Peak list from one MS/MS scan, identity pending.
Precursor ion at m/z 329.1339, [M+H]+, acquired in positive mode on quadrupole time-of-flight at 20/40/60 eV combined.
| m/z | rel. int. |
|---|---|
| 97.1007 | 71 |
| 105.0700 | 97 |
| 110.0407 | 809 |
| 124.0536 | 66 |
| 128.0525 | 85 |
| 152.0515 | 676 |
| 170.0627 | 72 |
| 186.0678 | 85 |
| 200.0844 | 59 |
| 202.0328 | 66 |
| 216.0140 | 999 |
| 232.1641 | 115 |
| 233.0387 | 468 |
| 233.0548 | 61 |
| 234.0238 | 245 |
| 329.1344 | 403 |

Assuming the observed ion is [M+H]+, M is 329.1339 - 1.0073 = 328.1266 Da.
Elemental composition C15H21FN2O3S (+2.8 ppm, RDBE 6), picked from 59 formulas within 10 ppm.
Explained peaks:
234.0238 C11H8NO3S+, loss of C4H14FN
233.0387 C8H10FN2O3S+, loss of C7H12
216.0140 C8H7FNO3S+, loss of C7H15N
152.0515 C8H7FNO+, loss of C7H15NO2S
128.0525 C6H10NS+, loss of C9H12FNO3
110.0407 C6H5FN+, loss of C9H17NO3S
97.1007 C7H13+, loss of C8H9FN2O3S
The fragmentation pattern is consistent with CC(=O)Nc1cc(S(=O)(=O)NC2CCC(C)CC2)ccc1F, formula C15H21FN2O3S.
